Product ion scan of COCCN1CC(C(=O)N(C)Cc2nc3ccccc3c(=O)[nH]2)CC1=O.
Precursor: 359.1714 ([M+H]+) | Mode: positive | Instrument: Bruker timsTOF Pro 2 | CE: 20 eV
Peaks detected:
147.056 34 C8H7N2O+
190.098 674 C10H12N3O+
272.103 245 C14H14N3O3+
284.103 22 C15H14N3O3+
327.146 833 C17H19N4O3+
342.146 107 C18H20N3O4+
359.172 999 C18H23N4O4+
CCS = 180.1
